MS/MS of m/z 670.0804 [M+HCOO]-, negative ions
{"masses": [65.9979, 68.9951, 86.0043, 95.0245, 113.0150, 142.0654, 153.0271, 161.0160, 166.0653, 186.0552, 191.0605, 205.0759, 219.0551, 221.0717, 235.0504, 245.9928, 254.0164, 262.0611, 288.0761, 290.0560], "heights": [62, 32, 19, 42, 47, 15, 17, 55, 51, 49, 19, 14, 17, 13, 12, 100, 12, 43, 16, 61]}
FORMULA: C26H17ClF9N3O3
PRECURSOR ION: C27H18ClF9N3O5-
FRAGMENTS: 95.0245 C4H3N2O-; 86.0043 C3HFNO-; 68.9951 CF3-; 65.9979 C3NO-
GROUPS: amide, benzene ring, trifluoromethyl, aryl chloride
NAME: Afoxolaner
SMILES: O=C(CNC(=O)c1ccc(C2=NOC(c3cc(Cl)cc(C(F)(F)F)c3)(C(F)(F)F)C2)c2ccccc12)NCC(F)(F)F
INSTRUMENT: Orbitrap ID-X
COLLISION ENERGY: 60% (normalized)
